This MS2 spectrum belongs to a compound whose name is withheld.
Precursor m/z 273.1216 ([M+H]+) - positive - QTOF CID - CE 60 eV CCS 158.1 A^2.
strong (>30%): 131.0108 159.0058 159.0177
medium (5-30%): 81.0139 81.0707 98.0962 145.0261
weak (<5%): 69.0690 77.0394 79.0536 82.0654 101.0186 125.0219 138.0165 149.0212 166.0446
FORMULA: C13H15F3N2O
SMILES: CC1CCNCC1NC(=O)c1ccc(F)c(F)c1F
NAME: 2,3,4-trifluoro-N-(4-methylpiperidin-3-yl)benzamide
